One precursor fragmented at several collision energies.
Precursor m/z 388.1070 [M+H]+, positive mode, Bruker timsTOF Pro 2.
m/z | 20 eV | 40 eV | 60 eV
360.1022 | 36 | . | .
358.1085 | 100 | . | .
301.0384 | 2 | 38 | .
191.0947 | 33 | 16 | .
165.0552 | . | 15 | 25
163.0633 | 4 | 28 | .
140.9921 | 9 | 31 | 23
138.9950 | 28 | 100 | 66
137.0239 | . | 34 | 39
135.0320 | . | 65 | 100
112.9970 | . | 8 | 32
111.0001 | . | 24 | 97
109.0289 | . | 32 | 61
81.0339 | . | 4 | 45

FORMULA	C19H18ClN3O4
SMILES	CCOc1ccc(-c2nonc2NC(=O)c2ccc(Cl)cc2)cc1OCC
NAME	4-chloro-N-[4-(3,4-diethoxyphenyl)-1,2,5-oxadiazol-3-yl]benzamide
